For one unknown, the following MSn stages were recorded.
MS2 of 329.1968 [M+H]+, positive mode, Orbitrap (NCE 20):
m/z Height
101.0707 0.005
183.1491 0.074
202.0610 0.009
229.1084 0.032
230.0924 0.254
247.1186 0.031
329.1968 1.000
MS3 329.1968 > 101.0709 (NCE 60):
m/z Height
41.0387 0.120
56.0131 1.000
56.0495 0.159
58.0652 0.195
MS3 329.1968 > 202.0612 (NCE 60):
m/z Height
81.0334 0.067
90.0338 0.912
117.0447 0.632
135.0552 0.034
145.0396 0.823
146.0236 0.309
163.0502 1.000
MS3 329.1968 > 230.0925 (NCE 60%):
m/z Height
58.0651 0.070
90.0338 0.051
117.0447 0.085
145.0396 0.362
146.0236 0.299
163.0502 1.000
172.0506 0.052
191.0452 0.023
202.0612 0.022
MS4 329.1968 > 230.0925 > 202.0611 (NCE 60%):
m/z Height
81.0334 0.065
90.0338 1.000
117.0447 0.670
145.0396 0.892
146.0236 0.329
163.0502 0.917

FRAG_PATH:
C18H25N4O2+ -(C14H16N2O)-> C4H9N2O+
C18H25N4O2+ -(C8H17N)-> C10H8N3O2+
C18H25N4O2+ -(C6H13N)-> C12H12N3O2+ -(C2H4)-> C10H8N3O2+
Formula: C18H24N4O2
Smiles: O=C(NCCCNC1CCCCC1)c1nc(=O)c2ccccc2[nH]1
Name: N-[3-(cyclohexylamino)propyl]-4-oxo-3,4-dihydroquinazoline-2-carboxamide
